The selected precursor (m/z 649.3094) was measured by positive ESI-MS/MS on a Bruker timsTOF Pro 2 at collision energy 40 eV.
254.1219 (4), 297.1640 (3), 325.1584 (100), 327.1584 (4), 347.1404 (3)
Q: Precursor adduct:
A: [2M+H]+
Q: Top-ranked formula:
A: C16H24N2O3S
Q: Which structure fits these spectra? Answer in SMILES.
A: CNCC(=O)Nc1cccc(CS(=O)(=O)C2CCCCC2)c1
